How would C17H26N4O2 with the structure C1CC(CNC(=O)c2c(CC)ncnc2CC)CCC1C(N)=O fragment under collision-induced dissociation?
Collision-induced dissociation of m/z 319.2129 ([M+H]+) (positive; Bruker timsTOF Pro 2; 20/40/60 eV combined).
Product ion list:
mz[91.055]=4 <C7H7+>
mz[93.058]=5 <C6H7N+>
mz[95.086]=7 <C7H11+>
mz[108.081]=6 <C7H10N+>
mz[119.060]=4 <C7H7N2+>
mz[120.069]=9 <C7H8N2+>
mz[135.091]=27 <C8H11N2+>
mz[163.087]=100 <C9H11N2O+>
mz[180.114]=6 <C9H14N3O+>
mz[274.192]=33 <C16H24N3O+>
mz[319.213]=61 <C17H27N4O2+>
